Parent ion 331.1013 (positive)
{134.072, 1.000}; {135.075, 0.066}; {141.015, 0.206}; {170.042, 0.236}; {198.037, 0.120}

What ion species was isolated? [M+H]+
State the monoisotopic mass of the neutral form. 330.0928
Possible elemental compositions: C9H23N4O3PS2 (-2.7 ppm), C16H12F2N4O2 (+3.6 ppm), C9H20FN4O4PS (+4.0 ppm), C13H16ClF5N2 (+5.5 ppm), C10H22N2O6S2 (+6.3 ppm); 74 CHNOPSFCl formulas within 10 ppm
What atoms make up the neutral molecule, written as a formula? C16H12F2N4O2
Parent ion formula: C16H13F2N4O2+
Fragmentation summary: 198.037 C9H6F2NO2+, 170.042 C8H6F2NO+, 141.015 C7H3F2O+
How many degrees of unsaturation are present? 12
Can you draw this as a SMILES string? O=C(CNC(=O)c1ccc(F)cc1F)Nc1ccc2c[nH]nc2c1
Record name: 2-[(2,4-difluorophenyl)formamido]-N-(2H-indazol-6-yl)acetamide
Instrument: Bruker timsTOF Pro 2
Energy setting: 20 eV
Collision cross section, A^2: 184.1
